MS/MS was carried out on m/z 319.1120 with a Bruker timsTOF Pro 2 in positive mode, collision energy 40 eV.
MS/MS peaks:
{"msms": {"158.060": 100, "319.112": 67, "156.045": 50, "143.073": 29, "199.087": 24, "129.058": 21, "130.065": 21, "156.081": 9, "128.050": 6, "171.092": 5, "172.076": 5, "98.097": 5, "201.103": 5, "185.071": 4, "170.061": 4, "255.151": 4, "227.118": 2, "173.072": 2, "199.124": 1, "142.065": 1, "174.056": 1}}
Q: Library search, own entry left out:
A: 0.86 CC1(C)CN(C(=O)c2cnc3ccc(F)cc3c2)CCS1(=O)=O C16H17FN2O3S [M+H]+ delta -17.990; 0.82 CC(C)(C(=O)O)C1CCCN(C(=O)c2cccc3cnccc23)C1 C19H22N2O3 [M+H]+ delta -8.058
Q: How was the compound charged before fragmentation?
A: [M+H]+
Q: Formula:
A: C16H18N2O3S
Q: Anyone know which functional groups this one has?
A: amide; sulfone; benzene ring; pyridine
Q: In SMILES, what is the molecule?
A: C(=O)(c1cccc2cnccc12)N1CCS(=O)(=O)CCC1C
